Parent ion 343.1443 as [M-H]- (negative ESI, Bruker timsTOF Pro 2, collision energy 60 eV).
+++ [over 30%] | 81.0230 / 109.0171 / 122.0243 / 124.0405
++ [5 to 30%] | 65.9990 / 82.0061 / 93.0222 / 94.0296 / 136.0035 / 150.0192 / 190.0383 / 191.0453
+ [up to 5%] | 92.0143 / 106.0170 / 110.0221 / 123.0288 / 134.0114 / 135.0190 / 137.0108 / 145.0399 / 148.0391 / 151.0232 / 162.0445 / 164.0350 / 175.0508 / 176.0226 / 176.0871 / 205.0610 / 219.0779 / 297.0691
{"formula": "C19H21FN2O3", "fragments": "150.0192 C7H4NO3-; 136.0035 C6H2NO3-; 124.0405 C6H6NO2-; 122.0243 C6H4NO2-; 109.0171 C5H3NO2-", "rdbe": "10", "groups": "amide; methoxy; benzene ring; pyridine; aryl fluoride", "smiles": "c1(C(C)(C)C2(NC(=O)c3c[nH]c(=O)cc3OC)CC2)ccc(F)cc1"}
